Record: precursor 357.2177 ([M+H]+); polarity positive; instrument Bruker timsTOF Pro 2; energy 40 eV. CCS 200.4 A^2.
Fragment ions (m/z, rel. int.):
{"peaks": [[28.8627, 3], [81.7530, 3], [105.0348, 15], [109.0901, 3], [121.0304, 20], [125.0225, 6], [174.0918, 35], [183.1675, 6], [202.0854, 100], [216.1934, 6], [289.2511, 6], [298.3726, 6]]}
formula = C21H28N2O3
smiles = O=C(C1CCCN1C(=O)c1ccccc1)N1CCOC2(CCCCC2)C1
